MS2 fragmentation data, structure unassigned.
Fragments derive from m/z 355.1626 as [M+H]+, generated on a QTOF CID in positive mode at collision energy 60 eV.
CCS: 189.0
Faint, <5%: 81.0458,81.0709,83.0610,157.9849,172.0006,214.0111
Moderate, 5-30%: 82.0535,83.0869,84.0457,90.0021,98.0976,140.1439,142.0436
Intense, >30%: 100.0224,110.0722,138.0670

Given [M+H]+, one obtains M = 355.1626 - 1.0073 = 354.1553 Da.
Note: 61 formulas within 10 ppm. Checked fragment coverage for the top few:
C16H26N4OS2 +1.5 ppm, 100%
C15H28ClFN2O2S +2.6 ppm, 100%
C14H28FN2O3PS +3.1 ppm, 100%
C13H24F2N4O3S +4.5 ppm, 98%
C18H27ClN2OS +5.8 ppm, 100%
Fragment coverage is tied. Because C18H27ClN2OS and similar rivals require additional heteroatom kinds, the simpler C16H26N4OS2 is chosen (+1.5 ppm; RDBE 6).
Taking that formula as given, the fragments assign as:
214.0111 C7H8N3OS2+, loss of C9H19N
172.0006 C5H6N3S2+, loss of C11H21NO
142.0436 C5H8N3S+, loss of C11H19NOS
140.1439 C9H18N+, loss of C7H9N3OS2
100.0224 C4H6NS+, loss of C12H21N3OS
98.0976 C6H12N+, loss of C10H15N3OS2
84.0457 C4H6NO+, loss of C12H21N3S2
83.0869 C6H11+, loss of C10H16N4OS2
81.0709 C6H9+, loss of C10H18N4OS2
Pieces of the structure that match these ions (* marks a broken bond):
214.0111 *C(=O)CSc1nnc(NC2CC2)s1
172.0006 *Sc1nnc(NC2CC2)s1
142.0436 *c1nnc(NC2CC2)s1
140.1439 *N(C(C)C)C1CCCCC1
Our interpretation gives N-cyclohexyl-2-{[5-(cyclopropylamino)-1,3,4-thiadiazol-2-yl]sulfanyl}-N-(propan-2-yl)acetamide (C16H26N4OS2): CC(C)N(C(=O)CSc1nnc(NC2CC2)s1)C1CCCCC1
